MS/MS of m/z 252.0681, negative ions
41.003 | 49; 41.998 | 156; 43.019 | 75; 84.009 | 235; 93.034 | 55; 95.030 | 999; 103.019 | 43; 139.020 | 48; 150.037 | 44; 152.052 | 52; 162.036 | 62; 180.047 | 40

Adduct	[M-H]-
Formula	C12H12FNO4
Fragments	162.036 C9H5FNO-; 95.030 C6H4F-; 84.009 C3H2NO2-; 43.019 C2H3O-; 41.998 CNO-
Diagnostic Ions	41.998 = cyanate
Smiles	O=C(O)C1CC(O)CN1C(=O)c1ccc(F)cc1
Instrument	Orbitrap ID-X
Collision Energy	60% (normalized)
